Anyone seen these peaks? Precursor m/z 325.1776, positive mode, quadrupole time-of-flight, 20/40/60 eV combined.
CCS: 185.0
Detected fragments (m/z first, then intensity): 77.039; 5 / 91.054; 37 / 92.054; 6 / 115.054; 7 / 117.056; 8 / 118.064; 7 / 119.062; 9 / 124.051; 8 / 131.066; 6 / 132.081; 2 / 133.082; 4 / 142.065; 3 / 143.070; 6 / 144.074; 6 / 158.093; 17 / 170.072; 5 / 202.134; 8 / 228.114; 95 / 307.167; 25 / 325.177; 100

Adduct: [M+H]+
Neutral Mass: 324.1699
Precursor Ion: C17H21N6O+
Fragments: 307.167 C17H19N6+; 228.114 C13H14N3O+; 91.054 C7H7+
Neutral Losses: H2O (water) to 307.167
Diagnostic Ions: 91.054 = benzyl/tropylium, 77.039 = phenyl
Formula: C17H20N6O
Rdbe: 11
Groups: amide; benzene ring; pyrazole
Smiles: Cc1nc(C(=O)Nc2cnn(C)c2)nn1-c1ccccc1C(C)C
